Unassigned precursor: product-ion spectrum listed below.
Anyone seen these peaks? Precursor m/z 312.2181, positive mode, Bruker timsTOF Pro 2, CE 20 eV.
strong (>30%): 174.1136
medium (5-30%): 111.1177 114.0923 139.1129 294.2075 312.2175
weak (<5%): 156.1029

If [M+H]+ is correct, the neutral compound is 312.2181 - 1.0073 = 311.2108 Da.
13 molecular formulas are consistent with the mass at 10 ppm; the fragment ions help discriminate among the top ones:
C10H29N7O2S +1.5 ppm, 89%
C17H29NO4 +3.7 ppm, 100%
C11H30N5O3P +7.1 ppm, 89%
C10H26FN7O3 +8.7 ppm, 89%
Given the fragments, C17H29NO4 is the most plausible formula (+3.7 ppm; RDBE 4).
Annotated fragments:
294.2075 C17H28NO3+, loss of water (H2O)
174.1136 C8H16NO3+, loss of C9H14O
156.1029 C8H14NO2+, loss of C9H16O2
139.1129 C9H15O+, loss of C8H15NO3
114.0923 C6H12NO+, loss of C11H18O3
111.1177 C8H15+, loss of C9H15NO4
Structural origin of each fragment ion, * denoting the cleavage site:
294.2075 *C(=O)CCN(C(=O)CC1CCCCCC1)C1CCOCC1
174.1136 *N(CCC(=O)O)C1CCOCC1
139.1129 *C(=O)CC1CCCCCC1
114.0923 *CN(*)C1CCOCC1
Hence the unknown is C1CCCCCC1CC(=O)N(CCC(=O)O)C1CCOCC1, corresponding to C17H29NO4.
Alternative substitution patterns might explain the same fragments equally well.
